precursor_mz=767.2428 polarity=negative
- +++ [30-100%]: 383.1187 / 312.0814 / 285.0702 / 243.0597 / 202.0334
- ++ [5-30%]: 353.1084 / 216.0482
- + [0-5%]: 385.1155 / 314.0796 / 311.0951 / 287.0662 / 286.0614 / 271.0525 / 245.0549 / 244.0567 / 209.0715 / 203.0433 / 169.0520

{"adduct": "[2M-H]-", "neutral_mass": "384.1256", "formula": "C19H20N4O3S", "rdbe": "12", "smiles": "CC(=O)N1CC(NC(=O)c2cc(-c3cc(C)sc3C)nc3onc(C)c23)C1", "instrument": "Bruker timsTOF Pro 2", "collision_energy": "60 eV", "ccs": "264.7"}
